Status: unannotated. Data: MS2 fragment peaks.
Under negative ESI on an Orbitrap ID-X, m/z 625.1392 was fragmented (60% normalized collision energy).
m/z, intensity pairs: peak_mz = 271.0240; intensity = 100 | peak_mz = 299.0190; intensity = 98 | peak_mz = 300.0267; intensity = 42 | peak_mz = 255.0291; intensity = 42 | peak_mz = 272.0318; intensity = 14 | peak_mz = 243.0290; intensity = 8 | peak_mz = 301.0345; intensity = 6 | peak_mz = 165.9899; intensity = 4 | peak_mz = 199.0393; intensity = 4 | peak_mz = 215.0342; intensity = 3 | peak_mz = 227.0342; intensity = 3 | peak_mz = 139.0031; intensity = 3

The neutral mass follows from [M-H]- as 625.1392 + 1.0073 = 626.1465 Da.
The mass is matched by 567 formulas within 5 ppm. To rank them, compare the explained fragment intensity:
C24H30N6O10S2 0.0 ppm, 100%
C35H22F4N2O5 0.0 ppm, 100%
C30H28FN2O10P -0.1 ppm, 100%
C27H30O17 -2.9 ppm, 100%
Parsimony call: C27H30O17 (-2.9 ppm, RDBE 13) beats C24H30N6O10S2, which covers the fragments equally but needs more heteroatom kinds.
Top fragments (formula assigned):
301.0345 C15H9O7-, loss of C12H20O10
300.0267 C15H8O7-, loss of C12H21O10
299.0190 C15H7O7-, loss of C12H22O10
272.0318 C14H8O6-, loss of C13H21O11
271.0240 C14H7O6-, loss of C13H22O11
255.0291 C14H7O5-, loss of C13H22O12
Record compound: Linocinamarin [C27H30O17] O=c1c(OC2OC(CO)C(O)C(O)C2O)c(-c2ccc(O)cc2)oc2c(OC3OC(CO)C(O)C(O)C3O)c(O)cc(O)c12
